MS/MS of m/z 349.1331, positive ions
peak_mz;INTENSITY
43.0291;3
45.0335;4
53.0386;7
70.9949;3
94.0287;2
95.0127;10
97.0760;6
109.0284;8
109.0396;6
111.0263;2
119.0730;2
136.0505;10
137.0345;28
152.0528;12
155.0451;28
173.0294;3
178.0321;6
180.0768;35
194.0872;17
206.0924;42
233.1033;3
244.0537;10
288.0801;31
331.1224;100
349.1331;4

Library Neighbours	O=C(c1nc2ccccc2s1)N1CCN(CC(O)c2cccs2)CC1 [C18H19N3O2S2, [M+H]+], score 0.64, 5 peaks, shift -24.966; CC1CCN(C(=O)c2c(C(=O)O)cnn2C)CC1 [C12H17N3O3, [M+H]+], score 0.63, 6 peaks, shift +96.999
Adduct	[M+H]+
Formula	C16H20N4O3S
Precursor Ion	C16H21N4O3S+
Smiles	Cn1nc(C(=O)N2CCN(CC(O)c3cccs3)CC2)ccc1=O
Instrument	Orbitrap ID-X, MSn scans merged into one pseudo-MS2
Collision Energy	merged NCE 15/20/30/40/60
